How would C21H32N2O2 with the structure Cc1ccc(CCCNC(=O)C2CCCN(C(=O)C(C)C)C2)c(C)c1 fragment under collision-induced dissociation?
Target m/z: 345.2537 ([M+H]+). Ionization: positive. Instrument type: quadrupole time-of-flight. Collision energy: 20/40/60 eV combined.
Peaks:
strong (>30%): 345.2548 [C21H33N2O2+] 84.0811 [C5H10N+] 112.0762 [C6H10NO+] 119.0861 [C9H11+] 275.2124 [C17H27N2O+]
medium (5-30%): 182.1184 [C10H16NO2+] 164.1439 [C11H18N+] 147.1172 [C11H15+] 257.2016 [C17H25N2+] 154.1232 [C9H16NO+] 327.2432 [C21H31N2O+] 246.1857 [C16H24NO+]
weak (<5%): 258.1994 181.1341 [C10H17N2O+]
Collision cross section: 184.2
